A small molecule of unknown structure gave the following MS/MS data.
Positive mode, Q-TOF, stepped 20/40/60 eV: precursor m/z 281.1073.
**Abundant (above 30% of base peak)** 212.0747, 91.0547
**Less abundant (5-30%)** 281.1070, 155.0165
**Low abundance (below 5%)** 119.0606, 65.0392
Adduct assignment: [M+H]+. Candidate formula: C12H16N4O2S. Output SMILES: Cc1ccc(S(=O)(=O)N(C)CCn2cnnc2)cc1.
